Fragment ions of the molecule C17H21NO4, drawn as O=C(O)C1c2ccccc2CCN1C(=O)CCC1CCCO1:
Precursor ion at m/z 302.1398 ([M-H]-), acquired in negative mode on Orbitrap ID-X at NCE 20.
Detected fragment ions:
83.050 3 C5H7O-
95.050 4 C6H7O-
113.060 5 C6H9O2-
141.055 5 C7H9O3-
228.139 9 C15H18NO-
240.139 3 C16H18NO-
258.149 100 C16H20NO2-
